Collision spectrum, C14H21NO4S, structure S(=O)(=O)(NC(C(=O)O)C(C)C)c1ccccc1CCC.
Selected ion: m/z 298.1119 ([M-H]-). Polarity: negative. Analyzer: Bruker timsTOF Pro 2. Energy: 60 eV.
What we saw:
strong (>30%): 78.974 91.056 198.059
medium (5-30%): 63.963 77.966 79.982 106.043 135.081
CCS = 167.8
